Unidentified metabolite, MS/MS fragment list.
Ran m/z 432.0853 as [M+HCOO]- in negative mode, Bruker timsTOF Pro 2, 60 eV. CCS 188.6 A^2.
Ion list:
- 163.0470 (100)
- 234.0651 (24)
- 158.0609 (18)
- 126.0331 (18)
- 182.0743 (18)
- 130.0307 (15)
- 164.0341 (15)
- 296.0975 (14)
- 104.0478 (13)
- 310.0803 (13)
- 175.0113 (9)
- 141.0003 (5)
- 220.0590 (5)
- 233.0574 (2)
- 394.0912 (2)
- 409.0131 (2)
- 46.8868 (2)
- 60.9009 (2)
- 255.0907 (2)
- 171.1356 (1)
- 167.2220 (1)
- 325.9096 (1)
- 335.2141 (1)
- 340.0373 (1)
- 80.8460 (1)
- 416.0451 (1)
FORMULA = C16H16F3N3O3S
SMILES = Cc1nn(CC(F)(F)F)cc1C(=O)N1CCS(=O)(=O)c2ccccc2C1
